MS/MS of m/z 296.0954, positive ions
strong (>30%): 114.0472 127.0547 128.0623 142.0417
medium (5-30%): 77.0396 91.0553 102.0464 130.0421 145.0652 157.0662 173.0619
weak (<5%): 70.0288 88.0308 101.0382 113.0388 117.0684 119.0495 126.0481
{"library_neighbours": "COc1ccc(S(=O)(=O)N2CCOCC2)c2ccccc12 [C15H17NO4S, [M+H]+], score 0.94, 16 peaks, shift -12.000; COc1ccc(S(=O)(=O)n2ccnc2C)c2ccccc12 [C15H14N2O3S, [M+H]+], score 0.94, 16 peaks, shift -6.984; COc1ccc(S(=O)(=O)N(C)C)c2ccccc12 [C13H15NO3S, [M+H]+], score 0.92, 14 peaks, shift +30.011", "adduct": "[M+H]+", "formula": "C14H17NO4S", "groups": "alcohol; methoxy; sulfonamide; benzene ring", "smiles": "OCC(C)NS(=O)(=O)c1ccc(OC)c2ccccc12", "name": "N-[(2S)-1-hydroxypropan-2-yl]-4-methoxynaphthalene-1-sulfonamide", "instrument": "Bruker timsTOF Pro 2", "collision_energy": "60 eV", "ccs": "170.2"}
